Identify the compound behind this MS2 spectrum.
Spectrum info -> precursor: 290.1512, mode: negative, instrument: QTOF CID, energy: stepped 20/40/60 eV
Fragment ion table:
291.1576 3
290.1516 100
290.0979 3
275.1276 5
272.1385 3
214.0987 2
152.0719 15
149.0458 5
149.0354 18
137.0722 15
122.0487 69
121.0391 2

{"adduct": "[M-H]-", "precursor_ion": "C15H20N3O3-", "formula": "C15H21N3O3", "smiles": "COc1ccc(NC(=O)CC2CCCCNC2=O)c(C)n1"}
